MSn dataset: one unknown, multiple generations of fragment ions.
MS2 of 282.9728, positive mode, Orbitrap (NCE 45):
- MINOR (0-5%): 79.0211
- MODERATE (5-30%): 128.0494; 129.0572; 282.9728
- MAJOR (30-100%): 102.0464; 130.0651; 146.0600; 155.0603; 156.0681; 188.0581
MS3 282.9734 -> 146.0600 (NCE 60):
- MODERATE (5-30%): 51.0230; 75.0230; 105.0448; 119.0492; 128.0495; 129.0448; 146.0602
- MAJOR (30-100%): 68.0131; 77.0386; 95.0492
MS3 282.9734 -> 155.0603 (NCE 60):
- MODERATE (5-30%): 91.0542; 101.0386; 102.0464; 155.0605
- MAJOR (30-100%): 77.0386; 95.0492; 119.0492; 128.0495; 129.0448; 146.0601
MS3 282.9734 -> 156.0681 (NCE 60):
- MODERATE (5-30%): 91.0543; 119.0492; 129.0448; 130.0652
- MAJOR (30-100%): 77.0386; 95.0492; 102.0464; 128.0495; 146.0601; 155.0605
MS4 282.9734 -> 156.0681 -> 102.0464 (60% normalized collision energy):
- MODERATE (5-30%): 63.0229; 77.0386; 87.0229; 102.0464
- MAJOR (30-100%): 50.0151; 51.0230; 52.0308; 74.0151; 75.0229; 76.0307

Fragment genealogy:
C10H8IN2+ -(HI)-> C10H7N2+
C10H8IN2+ -(I)-> C10H8N2+ -(C2H2N2)-> C8H6+
- Ionized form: [M+H]+
- Give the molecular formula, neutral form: C10H7IN2
- To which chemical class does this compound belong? Diazines / Pyrimidines and pyrimidine derivatives
- Identified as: 4-iodo-6-phenylpyrimidine
- Tentative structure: Ic1cc(-c2ccccc2)ncn1
